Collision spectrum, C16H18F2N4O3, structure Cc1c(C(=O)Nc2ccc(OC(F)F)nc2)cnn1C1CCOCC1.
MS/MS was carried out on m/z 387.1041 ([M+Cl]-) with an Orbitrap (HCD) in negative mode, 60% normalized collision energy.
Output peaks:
LARGE (30-100%): 81.0452 107.0609 159.0368 165.1026
MEDIUM (5-30%): 80.0500 108.0323 135.0193 135.0921
